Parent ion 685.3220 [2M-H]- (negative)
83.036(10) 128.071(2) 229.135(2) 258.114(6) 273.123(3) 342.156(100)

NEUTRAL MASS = 343.1644
FORMULA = C17H21N5O3
FRAGMENTS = 342.156 C17H20N5O3-, 258.114 C15H16NO3-, 83.036 C2H3N4-
SMILES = Cc1nnnn1C(Cc1ccccc1)C(=O)N1CCCC(C(=O)O)C1
NAME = 1-[2-(5-methyl-1H-1,2,3,4-tetrazol-1-yl)-3-phenylpropanoyl]piperidine-3-carboxylic acid
INSTRUMENT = Bruker timsTOF Pro 2
COLLISION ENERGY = 40 eV
CCS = 248.7
